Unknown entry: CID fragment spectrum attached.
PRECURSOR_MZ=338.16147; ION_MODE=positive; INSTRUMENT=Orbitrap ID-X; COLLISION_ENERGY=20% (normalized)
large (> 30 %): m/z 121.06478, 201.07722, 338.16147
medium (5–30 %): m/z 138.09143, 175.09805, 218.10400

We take [M+H]+, so the intact neutral weighs 338.16147 - 1.0073 = 337.1542 Da.
How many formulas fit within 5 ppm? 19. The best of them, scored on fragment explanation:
C9H21FN9O2P +0.6 ppm, 100%
C18H19N5O2 +0.9 ppm, 100%
C18H27NOS2 +2.3 ppm, 94%
C15H20FN5O3 -2.4 ppm, 100%
C13H20ClN9 +3.5 ppm, 97%
Tied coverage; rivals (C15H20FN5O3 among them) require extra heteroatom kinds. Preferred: C18H19N5O2, +0.9 ppm, RDBE 12.
Subformula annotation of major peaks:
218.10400 C10H12N5O+, loss of C8H8O
201.07722 C10H9N4O+, loss of C8H11NO
175.09805 C9H11N4+, loss of C9H9NO2
138.09143 C8H12NO+, loss of C10H8N4O
121.06478 C8H9O+, loss of C10H11N5O
Substructure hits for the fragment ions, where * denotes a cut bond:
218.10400 *NC(=O)Nc1ccn(Cc2ccccn2)n1
201.07722 *C(=O)Nc1ccn(Cc2ccccn2)n1
175.09805 *Nc1ccn(Cc2ccccn2)n1
138.09143 *NCCc1ccc(O)cc1
Structure: O=C(NCCc1ccc(O)cc1)Nc1ccn(Cc2ccccn2)n1 (C18H19N5O2).
